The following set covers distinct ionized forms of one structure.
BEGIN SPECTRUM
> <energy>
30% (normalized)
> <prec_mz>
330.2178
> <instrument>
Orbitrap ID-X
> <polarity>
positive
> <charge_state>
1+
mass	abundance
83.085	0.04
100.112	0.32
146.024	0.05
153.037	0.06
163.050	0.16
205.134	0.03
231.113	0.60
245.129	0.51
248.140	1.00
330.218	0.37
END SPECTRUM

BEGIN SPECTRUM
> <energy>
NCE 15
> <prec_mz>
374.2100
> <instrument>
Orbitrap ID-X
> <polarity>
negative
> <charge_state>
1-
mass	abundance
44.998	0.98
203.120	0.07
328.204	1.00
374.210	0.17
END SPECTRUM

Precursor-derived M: 329.2105 from 330.2178 as [M+H]+, 329.2118 from 374.2100 as [M+HCOO]-.
Q: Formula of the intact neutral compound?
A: C19H27N3O2
Q: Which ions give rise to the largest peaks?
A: from the [M+H]+ precursor, 248.140 C13H18N3O2+; 245.129 C14H17N2O2+; 231.113 C13H15N2O2+; 163.050 C8H7N2O2+; 100.112 C6H14N+
Q: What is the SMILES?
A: O=C(Nc1cccc(C(=O)N2CCCCC2)c1)NC1CCCCC1
Q: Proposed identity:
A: N-cyclohexyl-N'-[3-(1-piperidinylcarbonyl)phenyl]urea
